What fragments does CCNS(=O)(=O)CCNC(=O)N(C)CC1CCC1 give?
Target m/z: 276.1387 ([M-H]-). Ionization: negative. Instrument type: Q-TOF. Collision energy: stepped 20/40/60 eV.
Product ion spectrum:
63.962 5
64.968 7
88.994 5
107.003 13
108.012 45
122.028 100
177.033 9
276.138 38
